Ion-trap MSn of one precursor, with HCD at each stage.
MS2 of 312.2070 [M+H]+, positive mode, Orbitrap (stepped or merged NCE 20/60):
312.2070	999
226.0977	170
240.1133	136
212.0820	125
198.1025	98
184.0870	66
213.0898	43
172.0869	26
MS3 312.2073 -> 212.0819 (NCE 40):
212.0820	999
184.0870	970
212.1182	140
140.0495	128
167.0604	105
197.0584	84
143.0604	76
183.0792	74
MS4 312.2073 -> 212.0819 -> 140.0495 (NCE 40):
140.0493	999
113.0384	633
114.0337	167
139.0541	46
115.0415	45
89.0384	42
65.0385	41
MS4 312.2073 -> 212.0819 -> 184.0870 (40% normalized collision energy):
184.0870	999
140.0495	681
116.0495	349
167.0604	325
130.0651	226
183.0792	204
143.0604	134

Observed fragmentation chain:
C19H26N3O+ -(C7H16)-> C12H10N3O+ -(CO)-> C11H10N3+
{"formula": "C19H25N3O", "class": "3-pyridinecarbonitriles", "smiles": "CCCCCc1nc(N)c(C#N)c(-c2ccco2)c1CCCC", "name": "2-amino-5-butyl-4-(furan-2-yl)-6-pentylpyridine-3-carbonitrile"}
